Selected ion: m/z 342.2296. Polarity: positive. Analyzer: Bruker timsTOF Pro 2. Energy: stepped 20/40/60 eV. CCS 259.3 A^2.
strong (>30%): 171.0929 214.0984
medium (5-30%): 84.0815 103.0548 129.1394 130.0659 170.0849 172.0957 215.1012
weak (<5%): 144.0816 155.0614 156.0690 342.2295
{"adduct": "[M+H]+", "neutral_mass": "341.2216", "precursor_ion": "C19H28N5O+", "diagnostic_ions": "84.0815 = tetrahydropyridinium (piperidine type)", "formula": "C19H27N5O", "groups": "tertiary amine, urea, benzene ring, piperidine, imidazole", "smiles": "CN(C)C1CCCN(C(=O)NC(c2ccccc2)c2nccn2C)C1"}
